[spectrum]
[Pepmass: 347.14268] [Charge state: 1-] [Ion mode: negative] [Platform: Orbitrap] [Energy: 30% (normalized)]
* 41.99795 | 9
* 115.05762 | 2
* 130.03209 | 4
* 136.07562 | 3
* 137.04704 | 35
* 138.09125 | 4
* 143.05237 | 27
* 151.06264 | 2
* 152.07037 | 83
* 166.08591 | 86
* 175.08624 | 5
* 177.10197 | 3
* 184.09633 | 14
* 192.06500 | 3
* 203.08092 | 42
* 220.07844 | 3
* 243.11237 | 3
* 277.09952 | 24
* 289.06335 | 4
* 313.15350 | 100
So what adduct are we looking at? [M-H]-
Neutral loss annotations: H2S (hydrogen sulfide) to 313.15350
Molecular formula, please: C18H24N2O3S
Write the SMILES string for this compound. CCC1SC(CC)C(=O)N(CC(=O)Nc2cccc(C)c2C)C1=O
